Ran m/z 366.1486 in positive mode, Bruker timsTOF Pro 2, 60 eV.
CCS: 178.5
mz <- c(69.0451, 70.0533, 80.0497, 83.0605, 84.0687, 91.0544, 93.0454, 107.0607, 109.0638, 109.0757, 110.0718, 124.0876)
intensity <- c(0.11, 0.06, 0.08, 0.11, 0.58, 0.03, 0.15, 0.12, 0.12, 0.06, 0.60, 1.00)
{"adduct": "[M+H]+", "fragments": "124.0876 C6H10N3+; 110.0718 C5H8N3+; 93.0454 C5H5N2+", "diagnostic_ions": "91.0544 = benzyl/tropylium", "formula": "C17H23N3O4S", "groups": "carboxylic acid, aniline nitrogen, sulfonamide, benzene ring, pyrazole", "smiles": "CCc1nn(C)cc1NS(=O)(=O)c1c(C)cc(C)c(CC(=O)O)c1C"}
